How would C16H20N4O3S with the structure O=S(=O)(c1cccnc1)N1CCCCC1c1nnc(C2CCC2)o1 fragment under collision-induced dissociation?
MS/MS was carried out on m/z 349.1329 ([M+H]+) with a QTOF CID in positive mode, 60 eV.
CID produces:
strong (>30%): 78.0349 [C5H4N+]
medium (5-30%): 83.0739 [C5H9N+]
weak (<5%): 225.0703 [C10H13N2O2S+] 141.9968 [C5H4NO2S+] 97.0408 [C4H5N2O+] 82.0663 [C5H8N+]
